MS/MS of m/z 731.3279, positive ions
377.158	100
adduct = [2M+Na]+
formula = C19H22N4O3
instrument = Bruker timsTOF Pro 2
collision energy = 40 eV
ccs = 277.0
